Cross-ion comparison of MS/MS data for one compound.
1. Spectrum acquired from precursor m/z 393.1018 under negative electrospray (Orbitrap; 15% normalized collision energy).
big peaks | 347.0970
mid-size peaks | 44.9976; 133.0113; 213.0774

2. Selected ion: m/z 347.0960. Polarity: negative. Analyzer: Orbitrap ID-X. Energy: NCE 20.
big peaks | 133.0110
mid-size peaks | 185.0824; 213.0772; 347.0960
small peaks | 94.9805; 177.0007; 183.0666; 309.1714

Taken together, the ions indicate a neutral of 348.1036 from 393.1018 as [M+HCOO]-, 348.1033 from 347.0960 as [M-H]-.
Q: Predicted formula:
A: C19H16N4OS
Q: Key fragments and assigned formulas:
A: from the [M-H]- precursor, 213.0772 C11H9N4O-, 185.0824 C10H9N4-, 133.0110 C8H5S-
Q: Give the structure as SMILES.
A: C(=O)(NCc1ccc(-c2cnn(C)c2)nc1)c1cc2ccccc2s1
